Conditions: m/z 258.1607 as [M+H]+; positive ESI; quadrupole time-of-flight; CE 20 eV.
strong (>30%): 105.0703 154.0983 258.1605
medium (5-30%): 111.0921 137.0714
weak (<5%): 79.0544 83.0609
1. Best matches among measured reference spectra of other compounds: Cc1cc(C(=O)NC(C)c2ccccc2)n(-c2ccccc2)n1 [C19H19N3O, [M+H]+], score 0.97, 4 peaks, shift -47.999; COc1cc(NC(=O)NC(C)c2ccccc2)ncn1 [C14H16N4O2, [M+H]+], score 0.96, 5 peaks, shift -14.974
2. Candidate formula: C15H19N3O
3. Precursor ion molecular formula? C15H20N3O+
4. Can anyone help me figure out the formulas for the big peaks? 154.0983 C7H12N3O+, 111.0921 C6H11N2+, 105.0703 C8H9+
5. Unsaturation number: 8
6. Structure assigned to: 5-ethyl-1-methyl-N-(1-phenylethyl)-1H-pyrazole-4-carboxamide
7. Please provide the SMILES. c1ccccc1C(C)NC(=O)c1cnn(C)c1CC
